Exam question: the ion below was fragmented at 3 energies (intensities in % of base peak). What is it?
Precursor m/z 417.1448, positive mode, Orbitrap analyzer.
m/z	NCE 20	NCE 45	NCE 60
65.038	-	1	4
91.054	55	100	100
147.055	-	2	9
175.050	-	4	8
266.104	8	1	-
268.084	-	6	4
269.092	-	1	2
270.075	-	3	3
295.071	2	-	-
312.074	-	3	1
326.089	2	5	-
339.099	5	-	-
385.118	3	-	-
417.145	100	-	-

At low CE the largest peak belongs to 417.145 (C24H21N2O5+); by high CE, 91.054 (C7H7+) is largest.
ADDUCT: [M+H]+
FORMULA: C24H20N2O5
CLASS: Pyrazoles
SMILES: COC(=O)c1ccc(Oc2cn[nH]c2-c2ccc(OCc3ccccc3)cc2O)cc1
